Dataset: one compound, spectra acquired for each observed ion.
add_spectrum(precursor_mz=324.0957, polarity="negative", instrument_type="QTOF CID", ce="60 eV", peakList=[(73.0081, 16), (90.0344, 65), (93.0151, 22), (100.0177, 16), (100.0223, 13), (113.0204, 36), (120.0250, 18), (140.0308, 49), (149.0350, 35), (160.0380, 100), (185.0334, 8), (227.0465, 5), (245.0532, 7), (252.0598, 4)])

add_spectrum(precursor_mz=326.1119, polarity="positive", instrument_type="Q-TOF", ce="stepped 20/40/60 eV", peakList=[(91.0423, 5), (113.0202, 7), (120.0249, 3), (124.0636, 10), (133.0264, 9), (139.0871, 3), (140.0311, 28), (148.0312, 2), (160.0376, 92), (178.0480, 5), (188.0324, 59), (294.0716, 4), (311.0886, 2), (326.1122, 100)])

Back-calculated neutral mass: 325.1030 from 324.0957 as [M-H]-; 325.1046 from 326.1119 as [M+H]+.
Determine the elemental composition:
C15H14F3N3O2
Note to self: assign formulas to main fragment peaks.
from the [M+H]+ precursor, 188.0324 C8H5F3NO+, 160.0376 C7H5F3N+, 140.0311 C7H4F2N+, 139.0871 C7H11N2O+, 124.0636 C6H8N2O+
Structure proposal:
COc1ncc(C)cc1NC(=O)c1cc(C(F)(F)F)cnc1C
